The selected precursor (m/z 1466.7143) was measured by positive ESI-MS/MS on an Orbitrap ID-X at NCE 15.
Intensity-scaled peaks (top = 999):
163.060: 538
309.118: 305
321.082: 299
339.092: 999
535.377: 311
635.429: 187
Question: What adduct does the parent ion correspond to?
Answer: [M+NH4]+
Question: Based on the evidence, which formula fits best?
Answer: C69H108O32
Question: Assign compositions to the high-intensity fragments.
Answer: 635.429 C40H59O6+, 309.118 C12H21O9+, 163.060 C6H11O5+
Question: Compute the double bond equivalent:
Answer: 16
Question: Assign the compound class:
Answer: Prenol lipids / Terpene glycosides
Question: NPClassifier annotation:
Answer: Terpenoids > Triterpenoids
Question: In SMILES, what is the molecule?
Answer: C1(C)(C)C(OC2OC(C(=O)O)C(O)C(OC3OC(CO)C(O)C(O)C3OC3OC(C)C(O)C(O)C3OC3OCC(O)C(O)C3O)C2OC2OC(CO)C(O)C(O)C2O)CCC2(C)C1CCC1(C)C2CCC23OC(O)C4(C(O)CC12C)C(OC(=O)C(C)=CC)C(OC(=O)C(C)=CC)C(C)(C)CC43
Question: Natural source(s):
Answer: Maesa japonica
